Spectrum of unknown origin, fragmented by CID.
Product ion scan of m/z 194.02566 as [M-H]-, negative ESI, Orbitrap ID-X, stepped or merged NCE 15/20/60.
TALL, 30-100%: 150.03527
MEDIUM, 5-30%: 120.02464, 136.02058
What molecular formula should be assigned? C9H6FNO3. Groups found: carboxylic acid, benzene ring, aryl fluoride. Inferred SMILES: O=C(O)Cc1noc2ccc(F)cc12.
